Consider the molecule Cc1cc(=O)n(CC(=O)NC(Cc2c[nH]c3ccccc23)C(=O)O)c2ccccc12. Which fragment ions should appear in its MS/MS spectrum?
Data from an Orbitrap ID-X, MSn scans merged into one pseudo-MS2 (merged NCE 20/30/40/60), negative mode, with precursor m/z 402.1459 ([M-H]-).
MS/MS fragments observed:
mz: 74.024, int: 0.29
mz: 116.050, int: 0.55
mz: 157.053, int: 0.31
mz: 158.060, int: 1.00
mz: 172.076, int: 0.46
mz: 203.081, int: 0.74
mz: 273.086, int: 0.20
mz: 402.144, int: 0.38
